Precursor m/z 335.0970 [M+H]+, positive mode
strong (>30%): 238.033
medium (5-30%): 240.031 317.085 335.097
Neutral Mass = 334.0888
Candidate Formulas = C13H17F2N2O4P (+1.0 ppm), C18H14N4OS (+2.7 ppm), C14H19FO6S (+3.3 ppm), C12H19ClN4O3S (+9.2 ppm); 91 CHNOPSFCl formulas within 10 ppm
Formula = C18H14N4OS
Precursor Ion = C18H15N4OS+
Smiles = Cn1ccc(NC(=O)c2ccccc2Sc2ccccc2C#N)n1
Instrument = Bruker timsTOF Pro 2
Collision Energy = 20 eV
Ccs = 175.3
